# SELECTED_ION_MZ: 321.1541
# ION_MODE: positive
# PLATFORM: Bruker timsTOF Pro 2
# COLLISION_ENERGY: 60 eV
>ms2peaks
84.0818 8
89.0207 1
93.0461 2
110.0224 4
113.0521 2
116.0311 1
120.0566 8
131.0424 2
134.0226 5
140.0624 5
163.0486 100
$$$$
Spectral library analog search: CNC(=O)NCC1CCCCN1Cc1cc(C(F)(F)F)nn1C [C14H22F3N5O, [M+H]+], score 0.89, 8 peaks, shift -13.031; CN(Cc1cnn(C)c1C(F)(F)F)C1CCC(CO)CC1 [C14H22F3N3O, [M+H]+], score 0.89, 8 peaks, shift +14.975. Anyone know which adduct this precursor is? [M+H]+. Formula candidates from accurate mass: C16H21FN4S (-0.9 ppm), C14H24O8 (-0.9 ppm), C13H19F3N4O2 (+2.5 ppm), C18H22ClFN2 (+4.0 ppm), C15H20N4O4 (-5.1 ppm); 32 CHNOPSFCl formulas within 10 ppm. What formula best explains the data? C13H19F3N4O2. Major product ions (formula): 163.0486 C6H6F3N2+, 140.0624 C6H7FN3+, 84.0818 C5H10N+. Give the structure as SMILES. COC1(CNC(=O)NCc2cn(C)nc2C(F)(F)F)CCC1.
